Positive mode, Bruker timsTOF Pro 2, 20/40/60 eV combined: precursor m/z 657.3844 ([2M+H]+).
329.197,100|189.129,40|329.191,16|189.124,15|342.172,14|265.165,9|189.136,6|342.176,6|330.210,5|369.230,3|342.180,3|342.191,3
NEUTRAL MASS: 328.1899
FORMULA: C18H24N4O2
FRAGMENTS: 329.197 C18H25N4O2+, 189.129 C13H17O+
RDBE: 9
SMILES: CCC(NC(=O)CCn1cncn1)c1ccc2c(c1)CC(C)(C)O2
NAME: N-[1-(2,2-dimethyl-2,3-dihydro-1-benzofuran-5-yl)propyl]-3-(1H-1,2,4-triazol-1-yl)propanamide
